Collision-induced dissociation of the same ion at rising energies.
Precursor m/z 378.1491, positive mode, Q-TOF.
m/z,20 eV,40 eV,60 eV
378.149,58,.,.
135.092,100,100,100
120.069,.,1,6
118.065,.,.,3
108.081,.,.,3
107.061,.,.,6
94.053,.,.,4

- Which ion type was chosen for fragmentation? [M+H]+
- Product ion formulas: 135.092 C8H11N2+
- Assigned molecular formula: C18H23N3O4S
- Resolved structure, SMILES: c1(S(=O)(=O)N(C)Cc2cn3c(n2)CCCC3)ccc2c(c1)OCCCO2
